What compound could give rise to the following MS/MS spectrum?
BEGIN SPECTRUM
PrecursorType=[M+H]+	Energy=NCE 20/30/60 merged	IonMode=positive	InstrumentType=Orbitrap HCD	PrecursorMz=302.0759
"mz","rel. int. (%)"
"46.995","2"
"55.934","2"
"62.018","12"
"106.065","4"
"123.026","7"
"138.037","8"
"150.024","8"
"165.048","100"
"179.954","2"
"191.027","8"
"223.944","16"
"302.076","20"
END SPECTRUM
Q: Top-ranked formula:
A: C15H12FN3OS
Q: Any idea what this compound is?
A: 1-(4-fluorophenyl)-3-(6-methyl-1,3-benzothiazol-2-yl)urea
Q: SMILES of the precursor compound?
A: Cc1ccc2nc(NC(=O)Nc3ccc(F)cc3)sc2c1
